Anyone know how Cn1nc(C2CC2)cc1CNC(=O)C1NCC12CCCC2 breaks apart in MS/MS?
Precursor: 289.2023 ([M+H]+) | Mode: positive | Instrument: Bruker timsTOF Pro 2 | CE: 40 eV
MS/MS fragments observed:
strong (>30%): 135.0920 178.0989
medium (5-30%): 94.0657 95.0607 110.0970 123.0919 150.0676 150.1034
weak (<5%): 109.0647 120.0686 152.1198 207.1246
